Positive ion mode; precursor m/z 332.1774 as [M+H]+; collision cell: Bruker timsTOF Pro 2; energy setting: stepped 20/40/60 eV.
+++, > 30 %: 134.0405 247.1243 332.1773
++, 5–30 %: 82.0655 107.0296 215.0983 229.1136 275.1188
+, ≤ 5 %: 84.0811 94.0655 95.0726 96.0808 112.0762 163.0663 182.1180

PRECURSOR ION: C18H23FN3O2+
DIAGNOSTIC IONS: 84.0811 = tetrahydropyridinium (piperidine type)
FORMULA: C18H22FN3O2
SMILES: C1(C(O)C(=O)NC2CC2)CCN(Cc2cc(C#N)ccc2F)CC1
NAME: 2-{1-[(5-cyano-2-fluorophenyl)methyl]piperidin-4-yl}-N-cyclopropyl-2-hydroxyacetamide
